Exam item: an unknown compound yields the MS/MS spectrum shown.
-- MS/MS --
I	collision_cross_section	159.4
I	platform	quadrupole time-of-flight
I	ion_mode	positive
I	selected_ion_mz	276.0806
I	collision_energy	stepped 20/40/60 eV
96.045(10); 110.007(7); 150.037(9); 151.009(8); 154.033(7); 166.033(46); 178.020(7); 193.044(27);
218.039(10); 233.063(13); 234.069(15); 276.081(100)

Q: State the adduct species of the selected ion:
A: [M+H]+
Q: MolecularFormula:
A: C13H13N3O2S
Q: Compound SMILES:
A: CCc1cc2c(=O)[nH]c(Cc3cc(C)on3)nc2s1
